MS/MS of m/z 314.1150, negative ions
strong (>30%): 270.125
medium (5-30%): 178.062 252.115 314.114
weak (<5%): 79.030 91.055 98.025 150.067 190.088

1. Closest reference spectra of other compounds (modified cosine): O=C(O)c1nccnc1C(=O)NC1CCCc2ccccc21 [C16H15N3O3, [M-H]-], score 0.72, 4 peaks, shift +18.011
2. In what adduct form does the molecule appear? [M-H]-
3. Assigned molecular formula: C16H17N3O4
4. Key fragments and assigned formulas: 270.125 C15H16N3O2-, 252.115 C15H14N3O-, 190.088 C11H12NO2-, 178.062 C8H8N3O2-
5. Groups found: carboxylic acid; amide; alcohol; benzene ring
6. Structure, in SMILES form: CC(NC(=O)c1cnc(C(=O)O)cn1)C(O)Cc1ccccc1
7. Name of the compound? 5-[(3-hydroxy-4-phenylbutan-2-yl)carbamoyl]pyrazine-2-carboxylic acid
8. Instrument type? Bruker timsTOF Pro 2
9. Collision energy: 20 eV
10. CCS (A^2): 186.5
